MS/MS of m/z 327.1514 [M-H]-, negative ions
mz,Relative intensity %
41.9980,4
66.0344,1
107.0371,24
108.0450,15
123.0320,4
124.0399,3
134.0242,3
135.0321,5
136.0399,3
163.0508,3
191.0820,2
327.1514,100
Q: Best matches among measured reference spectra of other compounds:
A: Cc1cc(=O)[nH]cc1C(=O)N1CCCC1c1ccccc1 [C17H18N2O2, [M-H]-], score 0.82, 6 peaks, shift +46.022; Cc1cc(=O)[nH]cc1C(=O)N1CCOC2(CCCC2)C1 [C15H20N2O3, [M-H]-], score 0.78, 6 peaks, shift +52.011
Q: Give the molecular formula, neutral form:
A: C19H21FN2O2
Q: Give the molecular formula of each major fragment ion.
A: 135.0321 C7H5NO2-; 124.0399 C6H6NO2-; 123.0320 C6H5NO2-; 108.0450 C6H6NO-; 107.0371 C6H5NO-; 41.9980 CNO-
Q: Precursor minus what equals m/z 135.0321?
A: C12H15FN
Q: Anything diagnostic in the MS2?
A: 41.9980 = cyanate
Q: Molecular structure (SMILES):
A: Cc1cc(=O)[nH]cc1C(=O)N1CCCC(c2ccc(F)cc2)CC1
Q: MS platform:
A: Orbitrap ID-X
Q: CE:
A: NCE 20/60 merged
